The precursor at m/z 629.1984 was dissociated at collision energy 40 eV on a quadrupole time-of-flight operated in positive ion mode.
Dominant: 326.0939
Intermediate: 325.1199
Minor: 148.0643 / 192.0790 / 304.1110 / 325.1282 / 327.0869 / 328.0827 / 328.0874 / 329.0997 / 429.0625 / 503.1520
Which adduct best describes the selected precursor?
[2M+Na]+
Chemical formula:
C15H17N3O2S
Which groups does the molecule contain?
amide, thiophene, pyrimidine
Structure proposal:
c12c(ncn(C)c1=O)CN(C(=O)C(C)c1cccs1)CC2
